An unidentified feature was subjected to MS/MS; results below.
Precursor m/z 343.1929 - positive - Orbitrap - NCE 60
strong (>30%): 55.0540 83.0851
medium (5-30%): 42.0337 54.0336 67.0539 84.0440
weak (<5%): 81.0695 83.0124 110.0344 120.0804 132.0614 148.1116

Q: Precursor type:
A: [M+H]+
Q: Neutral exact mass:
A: 342.1867
Q: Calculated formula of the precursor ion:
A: C16H25F2N4O2+
Q: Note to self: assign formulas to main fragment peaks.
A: 110.0344 C4H4N3O+, 84.0440 C4H6NO+, 83.0851 C6H11+, 83.0124 C4H3O2+, 67.0539 C5H7+, 55.0540 C4H7+, 54.0336 C3H4N+, 42.0337 C2H4N+
Q: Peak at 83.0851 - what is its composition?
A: C6H11+
Q: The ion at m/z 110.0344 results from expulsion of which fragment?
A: C12H21F2NO
Q: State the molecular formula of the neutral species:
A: C16H24F2N4O2
Q: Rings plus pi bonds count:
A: 6
Q: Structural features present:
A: amide, alcohol, piperidine
Q: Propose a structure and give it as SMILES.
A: Cc1c(C(=O)N2CCC(F)(F)C(CO)C2)nnn1CC1CCCC1
